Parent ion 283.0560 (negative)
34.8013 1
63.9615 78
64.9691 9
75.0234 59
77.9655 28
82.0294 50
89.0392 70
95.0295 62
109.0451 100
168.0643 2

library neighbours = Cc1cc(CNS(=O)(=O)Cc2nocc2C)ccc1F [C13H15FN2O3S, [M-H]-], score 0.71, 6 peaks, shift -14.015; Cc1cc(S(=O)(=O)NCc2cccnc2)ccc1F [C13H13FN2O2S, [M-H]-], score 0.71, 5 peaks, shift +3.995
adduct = [M-H]-
candidate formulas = C12H13FN2O3S (+0.7 ppm), C20H12S (-9.5 ppm), C9H17O8P (-10.0 ppm); 47 CHNOPSFCl formulas within 10 ppm
formula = C12H13FN2O3S
fragments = 109.0451 C7H6F-; 95.0295 C6H4F-; 89.0392 C7H5-; 82.0294 C4H4NO-; 77.9655 NO2S-; 75.0234 C6H3-; 64.9691 HO2S-; 63.9615 O2S-
smiles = O=S(=O)(Cc1nocc1C)NCc1cccc(F)c1
instrument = Bruker timsTOF Pro 2
collision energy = 60 eV
ccs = 171.8
